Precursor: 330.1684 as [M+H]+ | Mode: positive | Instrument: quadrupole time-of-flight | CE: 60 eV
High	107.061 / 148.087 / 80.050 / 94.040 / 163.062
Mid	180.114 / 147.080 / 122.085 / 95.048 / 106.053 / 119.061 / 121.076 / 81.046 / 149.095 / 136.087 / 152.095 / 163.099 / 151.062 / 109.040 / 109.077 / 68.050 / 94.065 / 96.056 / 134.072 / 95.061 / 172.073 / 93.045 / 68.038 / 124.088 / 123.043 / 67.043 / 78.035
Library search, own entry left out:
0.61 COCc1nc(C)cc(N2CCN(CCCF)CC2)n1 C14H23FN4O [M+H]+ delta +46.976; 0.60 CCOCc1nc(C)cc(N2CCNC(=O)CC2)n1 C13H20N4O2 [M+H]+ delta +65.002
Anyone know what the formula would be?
C15H19N7O2
PRECURSOR_FORMULA:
C15H20N7O2+
Putative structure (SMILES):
C(c1nnc2c(=O)n(C)ccn12)N(C)c1cc(C)nc(COC)n1
